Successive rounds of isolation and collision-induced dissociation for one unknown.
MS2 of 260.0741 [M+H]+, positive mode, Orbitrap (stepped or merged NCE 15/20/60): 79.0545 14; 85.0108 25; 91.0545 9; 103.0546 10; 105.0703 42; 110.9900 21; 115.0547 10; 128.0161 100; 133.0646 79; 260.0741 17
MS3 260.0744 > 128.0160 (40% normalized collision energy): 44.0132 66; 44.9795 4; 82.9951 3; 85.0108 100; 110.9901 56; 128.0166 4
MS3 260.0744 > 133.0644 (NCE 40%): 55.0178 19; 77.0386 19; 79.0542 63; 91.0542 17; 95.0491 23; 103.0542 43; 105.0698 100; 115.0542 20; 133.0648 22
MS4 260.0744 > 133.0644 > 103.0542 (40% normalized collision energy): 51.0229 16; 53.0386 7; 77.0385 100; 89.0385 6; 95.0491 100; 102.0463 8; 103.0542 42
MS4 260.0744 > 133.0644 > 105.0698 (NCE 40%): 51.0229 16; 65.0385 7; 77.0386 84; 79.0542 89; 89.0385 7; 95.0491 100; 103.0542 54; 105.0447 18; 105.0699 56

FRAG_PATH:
C14H14NO2S+ -(C9H8O)-> C5H6NOS+
C14H14NO2S+ -(C5H5NOS)-> C9H9O+ -(CH2O)-> C8H7+
C14H14NO2S+ -(C5H5NOS)-> C9H9O+ -(CO)-> C8H9+
{"formula": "C14H13NO2S", "smiles": "O=C(NC1c2ccccc2CC1O)c1ccsc1"}
